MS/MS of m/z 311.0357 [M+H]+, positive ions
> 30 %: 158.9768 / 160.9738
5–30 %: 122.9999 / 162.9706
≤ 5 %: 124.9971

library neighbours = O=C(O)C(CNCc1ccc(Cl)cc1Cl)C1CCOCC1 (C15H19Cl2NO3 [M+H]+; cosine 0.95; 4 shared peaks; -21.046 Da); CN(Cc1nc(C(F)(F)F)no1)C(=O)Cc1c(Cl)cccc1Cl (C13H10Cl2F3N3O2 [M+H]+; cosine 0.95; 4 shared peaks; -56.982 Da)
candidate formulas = C12H10F4O3S (-0.8 ppm), C9H9ClF2N4O4 (+1.2 ppm), C14H12Cl2N2O2 (+2.7 ppm), C8H17F2O4PS2 (+3.3 ppm), C7H14ClF3N4S2 (-5.2 ppm); 91 CHNOPSFCl formulas within 10 ppm
formula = C14H12Cl2N2O2
fragments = 158.9768 C7H5Cl2+, 122.9999 C7H4Cl+
groups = amide; benzene ring; pyridine; aryl chloride
smiles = CC(=O)Nc1ccc(=O)n(Cc2ccc(Cl)c(Cl)c2)c1
instrument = Bruker timsTOF Pro 2
collision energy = 40 eV
ccs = 170.9
